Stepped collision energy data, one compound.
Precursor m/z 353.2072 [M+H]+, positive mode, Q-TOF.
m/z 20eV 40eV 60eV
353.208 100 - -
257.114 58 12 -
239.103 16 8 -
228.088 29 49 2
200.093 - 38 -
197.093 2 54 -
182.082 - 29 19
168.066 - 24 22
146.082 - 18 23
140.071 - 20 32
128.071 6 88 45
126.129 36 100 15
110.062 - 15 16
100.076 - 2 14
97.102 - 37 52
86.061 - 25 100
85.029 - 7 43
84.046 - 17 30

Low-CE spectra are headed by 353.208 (C18H29N2O5+); high-CE spectra are headed by 86.061 (C4H8NO+).
Fragments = 257.114 C11H17N2O5+; 239.103 C11H15N2O4+; 228.088 C10H14NO5+; 200.093 C9H14NO4+; 197.093 C9H13N2O3+; 182.082 C9H12NO3+; 168.066 C8H10NO3+; 146.082 C6H12NO3+
Formula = C18H28N2O5
Smiles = C(C(=O)O)C1CN(C(=O)C2CC(=O)N(C3CCC(C)CC3)C2)CCO1
